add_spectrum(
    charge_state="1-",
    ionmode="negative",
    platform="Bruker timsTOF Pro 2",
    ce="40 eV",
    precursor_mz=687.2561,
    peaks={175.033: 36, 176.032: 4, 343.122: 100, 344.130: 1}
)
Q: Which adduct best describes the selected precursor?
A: [2M-H]-
Q: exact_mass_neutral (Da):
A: 344.1307
Q: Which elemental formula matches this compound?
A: C17H20N4O2S
